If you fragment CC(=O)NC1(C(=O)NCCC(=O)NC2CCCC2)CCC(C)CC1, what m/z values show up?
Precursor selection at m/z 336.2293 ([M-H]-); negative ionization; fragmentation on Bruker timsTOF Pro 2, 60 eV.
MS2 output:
MODERATE (5-30%): 179.121, 126.094
MAJOR (>30%): 155.120
Collision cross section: 185.3
